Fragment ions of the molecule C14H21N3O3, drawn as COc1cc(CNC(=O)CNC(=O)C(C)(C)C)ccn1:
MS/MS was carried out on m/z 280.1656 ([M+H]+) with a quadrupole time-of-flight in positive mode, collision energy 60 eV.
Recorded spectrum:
78.035:0.434;80.050:0.445;91.042:0.363;94.066:0.236;95.061:0.455;104.050:0.349;105.045:0.544;109.053:0.186;110.061:1.000;122.061:0.185;123.056:0.849;123.069:0.798;134.048:0.341;136.076:0.586;137.072:0.645;139.087:0.239
CCS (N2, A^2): 164.6
